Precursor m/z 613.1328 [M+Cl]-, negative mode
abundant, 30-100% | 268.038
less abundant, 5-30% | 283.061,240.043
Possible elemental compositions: C27H30O14 (-0.3 ppm), C27H38ClF2O3PS2 (-3.9 ppm), C33H27N2O6P (+4.7 ppm); 401 CHNOPSFCl formulas within 5 ppm. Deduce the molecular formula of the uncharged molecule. C27H30O14. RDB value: 13. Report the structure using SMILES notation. COc1cc2c(=O)c(-c3ccc(O)cc3)coc2cc1OC1OC(COC2OCC(O)C(O)C2O)C(O)C(O)C1O. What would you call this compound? 6''-O-xylosyl-glycitin. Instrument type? Orbitrap ID-X. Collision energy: NCE 60.
